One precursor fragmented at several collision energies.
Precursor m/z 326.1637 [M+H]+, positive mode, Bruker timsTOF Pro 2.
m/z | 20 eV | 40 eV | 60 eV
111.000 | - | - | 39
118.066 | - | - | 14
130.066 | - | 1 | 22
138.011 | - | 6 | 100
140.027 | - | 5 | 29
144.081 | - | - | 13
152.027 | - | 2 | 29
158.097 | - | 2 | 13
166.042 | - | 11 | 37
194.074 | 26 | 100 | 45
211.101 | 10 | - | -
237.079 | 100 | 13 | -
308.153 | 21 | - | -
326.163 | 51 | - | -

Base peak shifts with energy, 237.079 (C12H14ClN2O+) first, then 138.011 (C7H5ClN+) at the top of the ramp.
{"fragments": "308.153 C16H23ClN3O+; 237.079 C12H14ClN2O+; 211.101 C11H16ClN2+; 194.074 C11H13ClN+; 166.042 C9H9ClN+; 158.097 C11H12N+; 152.027 C8H7ClN+; 144.081 C10H10N+", "formula": "C16H24ClN3O2", "smiles": "CC(C)(O)CNC(=O)NC1CCCN(c2ccccc2Cl)C1"}
